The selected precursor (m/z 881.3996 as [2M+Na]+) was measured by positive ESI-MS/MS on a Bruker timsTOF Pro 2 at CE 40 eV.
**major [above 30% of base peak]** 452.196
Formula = C26H27N3O3
Precursor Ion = C52H54N6NaO6+
